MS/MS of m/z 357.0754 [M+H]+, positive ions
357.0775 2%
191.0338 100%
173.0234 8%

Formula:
C22H12O5
Index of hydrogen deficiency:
17
Assigned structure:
O=C(c1cc2ccccc2oc1=O)c1coc2c1cc(O)c1ccccc12
Which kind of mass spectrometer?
Orbitrap ID-X
Energy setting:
20% (normalized)
